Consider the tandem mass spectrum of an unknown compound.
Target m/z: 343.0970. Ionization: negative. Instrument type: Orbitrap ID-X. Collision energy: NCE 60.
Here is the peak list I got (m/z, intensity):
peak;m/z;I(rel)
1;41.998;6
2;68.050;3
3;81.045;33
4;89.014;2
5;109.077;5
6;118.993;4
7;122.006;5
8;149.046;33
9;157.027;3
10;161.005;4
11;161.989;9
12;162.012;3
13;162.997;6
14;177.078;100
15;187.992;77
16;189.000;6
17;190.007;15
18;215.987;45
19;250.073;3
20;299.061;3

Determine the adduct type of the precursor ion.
[M-H]-
Neutral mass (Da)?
344.1055
Ion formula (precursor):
C15H15N6O2S-
Peak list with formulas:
215.987 C9H2N3O2S-, 190.007 C8H4N3OS-, 187.992 C8H2N3OS-, 81.045 C4H5N2-, 41.998 CNO-
Write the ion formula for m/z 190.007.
C8H4N3OS-
Which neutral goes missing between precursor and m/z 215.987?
C6H13N3
Is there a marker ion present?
41.998 = cyanate
Neutral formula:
C15H16N6O2S
DBE:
11
Which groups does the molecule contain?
amide, pyrazole, thiazole
Annotated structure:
CCn1nc(C)cc1C(=O)Nc1nc(-c2c[nH]c(C(N)=O)c2)cs1
